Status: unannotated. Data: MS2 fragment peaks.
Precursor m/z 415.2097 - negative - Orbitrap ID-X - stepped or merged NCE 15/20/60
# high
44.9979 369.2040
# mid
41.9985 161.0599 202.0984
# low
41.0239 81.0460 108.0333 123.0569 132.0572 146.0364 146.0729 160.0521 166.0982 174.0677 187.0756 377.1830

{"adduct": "[M+HCOO]-", "fragments": "369.2040 C19H25N6O2-; 202.0984 C11H12N3O-; 41.9985 CNO-", "neutral_losses": "CH2O2 (formic acid from the adduct) to 369.2040", "diagnostic_ions": "41.9985 = cyanate", "formula": "C19H26N6O2", "groups": "amide, lactam, pyrazole", "smiles": "Cc1nn(C)c(C)c1CC(=O)NC1CC(=O)N(C2CC2)C1c1ccnn1C"}
